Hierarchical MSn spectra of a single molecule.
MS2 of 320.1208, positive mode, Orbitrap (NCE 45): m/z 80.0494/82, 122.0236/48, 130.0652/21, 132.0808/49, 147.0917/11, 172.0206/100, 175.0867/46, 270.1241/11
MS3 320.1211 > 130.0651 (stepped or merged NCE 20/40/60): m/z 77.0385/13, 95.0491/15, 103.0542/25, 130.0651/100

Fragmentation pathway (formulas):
C16H16F2N3O2+ -(C7H8F2N2O2)-> C9H8N+
1. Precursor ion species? [M+H]+
2. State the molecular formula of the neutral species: C16H15F2N3O2
3. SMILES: O=C(c1ccc(OC(F)F)nc1)N1CCCC1c1ccncc1
